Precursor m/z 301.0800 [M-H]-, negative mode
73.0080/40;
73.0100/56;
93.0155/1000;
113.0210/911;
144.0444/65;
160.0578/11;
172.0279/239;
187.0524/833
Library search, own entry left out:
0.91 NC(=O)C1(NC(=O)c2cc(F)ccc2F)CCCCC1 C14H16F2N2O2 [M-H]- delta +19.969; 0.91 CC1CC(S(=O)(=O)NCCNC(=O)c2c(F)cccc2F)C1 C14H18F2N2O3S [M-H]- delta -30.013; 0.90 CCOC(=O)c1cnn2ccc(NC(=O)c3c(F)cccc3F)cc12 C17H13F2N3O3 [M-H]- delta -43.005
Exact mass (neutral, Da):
302.0867
Possible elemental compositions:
C11H10N8O3 (-1.0 ppm), C16H12F2N2O2 (+2.0 ppm), C14H17F2O3P (-3.5 ppm), C9H17F3N4S2 (+8.6 ppm); 53 CHNOPSFCl formulas within 10 ppm
Give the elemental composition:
C16H12F2N2O2
Fragment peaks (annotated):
187.0524 C10H7N2O2-, 172.0279 C9H4N2O2-, 144.0444 C9H6NO-, 113.0210 C6H3F2-, 73.0080 C6H-
To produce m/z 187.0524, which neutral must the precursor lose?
C6H4F2
Substance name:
2,5-difluoro-N-(1-methyl-2-oxo-2,3-dihydro-1H-indol-5-yl)benzamide
Structure, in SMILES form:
CN1C(=O)Cc2cc(NC(=O)c3cc(F)ccc3F)ccc21
Instrument:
Bruker timsTOF Pro 2
Energy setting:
40 eV
Collision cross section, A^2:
170.9
